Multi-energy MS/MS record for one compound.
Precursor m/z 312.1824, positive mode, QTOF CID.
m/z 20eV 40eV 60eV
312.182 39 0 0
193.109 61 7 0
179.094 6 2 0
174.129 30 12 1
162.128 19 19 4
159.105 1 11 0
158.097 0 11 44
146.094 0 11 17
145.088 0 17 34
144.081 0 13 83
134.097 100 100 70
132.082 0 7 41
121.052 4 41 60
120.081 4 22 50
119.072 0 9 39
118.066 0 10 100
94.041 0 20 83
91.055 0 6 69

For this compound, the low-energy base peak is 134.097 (C9H12N+) and the high-energy base peak is 118.066 (C8H8N+).
- Precursor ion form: [M+H]+
- Assign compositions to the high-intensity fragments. 193.109 C9H13N4O+, 174.129 C12H16N+, 162.128 C11H16N+, 159.105 C11H13N+, 158.097 C11H12N+, 144.081 C10H10N+, 134.097 C9H12N+, 132.082 C9H10N+
- Identify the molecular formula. C17H21N5O
- Name: 3-(3-ethyl-1-methyl-2,3,4,5-tetrahydro-1H-1,4-benzodiazepine-4-carbonyl)pyrazin-2-amine
- Translate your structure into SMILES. CCC1CN(C)c2ccccc2CN1C(=O)c1nccnc1N
